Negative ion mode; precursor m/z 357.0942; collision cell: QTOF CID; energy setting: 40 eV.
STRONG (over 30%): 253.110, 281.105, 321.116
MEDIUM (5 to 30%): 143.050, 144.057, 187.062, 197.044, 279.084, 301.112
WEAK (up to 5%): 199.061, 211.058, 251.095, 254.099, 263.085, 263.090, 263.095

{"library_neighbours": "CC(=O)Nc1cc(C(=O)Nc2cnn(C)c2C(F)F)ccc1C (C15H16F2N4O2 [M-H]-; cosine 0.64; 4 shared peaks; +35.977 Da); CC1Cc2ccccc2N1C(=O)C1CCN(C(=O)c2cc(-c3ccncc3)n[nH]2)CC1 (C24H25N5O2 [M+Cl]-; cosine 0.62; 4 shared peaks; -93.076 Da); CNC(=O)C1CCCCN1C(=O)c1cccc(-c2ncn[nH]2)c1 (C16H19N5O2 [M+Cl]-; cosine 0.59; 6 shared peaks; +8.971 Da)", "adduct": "[M+Cl]-", "candidate_formulas": "C17H20ClFN2O (-0.1 ppm), C15H16F2N4O2 (+2.1 ppm), C19H24Cl2 (-2.2 ppm), C11H22ClF3N2O3 (-7.2 ppm); 51 CHNOPSFCl formulas within 10 ppm", "formula": "C15H16F2N4O2", "smiles": "O=C(c1cccc(-c2ncn[nH]2)c1)N1CCC(O)(C(F)F)CC1"}
